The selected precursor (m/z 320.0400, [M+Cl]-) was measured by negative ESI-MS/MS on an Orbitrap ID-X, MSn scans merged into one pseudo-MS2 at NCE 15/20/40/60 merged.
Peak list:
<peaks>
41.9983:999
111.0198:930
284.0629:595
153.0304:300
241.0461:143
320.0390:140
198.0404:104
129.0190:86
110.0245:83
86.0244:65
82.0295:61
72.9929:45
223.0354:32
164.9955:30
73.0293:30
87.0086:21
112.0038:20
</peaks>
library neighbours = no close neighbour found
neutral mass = 285.0709
formula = C9H11N5O6
precursor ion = C9H11ClN5O6-
smiles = [N-]=[N+]=NC1(CO)OC(n2ccc(=O)[nH]c2=O)C(O)C1O
